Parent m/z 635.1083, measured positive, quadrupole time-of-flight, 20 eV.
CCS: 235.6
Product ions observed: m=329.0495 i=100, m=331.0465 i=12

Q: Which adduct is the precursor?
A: [2M+Na]+
Q: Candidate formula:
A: C15H15ClN2OS
